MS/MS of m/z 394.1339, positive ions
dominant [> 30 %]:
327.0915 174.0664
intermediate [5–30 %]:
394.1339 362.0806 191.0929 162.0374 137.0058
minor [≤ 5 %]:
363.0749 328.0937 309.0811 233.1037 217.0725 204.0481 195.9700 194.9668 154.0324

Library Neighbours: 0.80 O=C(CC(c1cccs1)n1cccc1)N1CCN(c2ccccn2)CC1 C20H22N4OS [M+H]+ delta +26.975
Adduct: [M+H]+
Formula: C20H19N5O2S
Smiles: C(CC(=O)NCCc1nc(-c2ccccn2)no1)(c1ccsc1)n1cccc1
Instrument: Orbitrap ID-X
Collision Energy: NCE 15%
